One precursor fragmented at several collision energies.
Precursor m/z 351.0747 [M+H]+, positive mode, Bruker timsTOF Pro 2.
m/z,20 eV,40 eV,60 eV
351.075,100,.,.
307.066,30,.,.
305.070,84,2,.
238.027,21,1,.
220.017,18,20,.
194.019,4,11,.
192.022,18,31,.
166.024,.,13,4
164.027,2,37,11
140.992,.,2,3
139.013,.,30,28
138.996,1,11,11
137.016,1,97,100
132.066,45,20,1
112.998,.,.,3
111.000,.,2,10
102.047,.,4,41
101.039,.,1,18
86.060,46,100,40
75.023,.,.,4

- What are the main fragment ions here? 305.070 C15H14ClN2O3+; 220.017 C11H7ClNO2+; 192.022 C10H7ClNO+; 164.027 C9H7ClN+; 132.066 C5H10NO3+; 111.000 C6H4Cl+; 86.060 C4H8NO+
- What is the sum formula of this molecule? C16H15ClN2O5
- SMILES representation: O=C(O)C1COCCN1C(=O)Cc1coc(-c2ccc(Cl)cc2)n1
